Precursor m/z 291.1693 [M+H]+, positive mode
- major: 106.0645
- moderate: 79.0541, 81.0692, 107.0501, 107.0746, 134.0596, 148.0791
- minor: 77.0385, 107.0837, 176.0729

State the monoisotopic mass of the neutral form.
290.1630
Formula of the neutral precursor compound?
C16H22N2O3
Which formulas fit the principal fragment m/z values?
107.0746 C7H9N+; 107.0501 C7H7O+; 81.0692 C6H9+; 79.0541 C6H7+; 77.0385 C6H5+
Best-matching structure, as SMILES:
CC(=O)Nc1ccc(CC(=O)NC2CCC(O)CC2)cc1
Instrument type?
Bruker timsTOF Pro 2
CE:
60 eV
CCS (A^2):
176.0
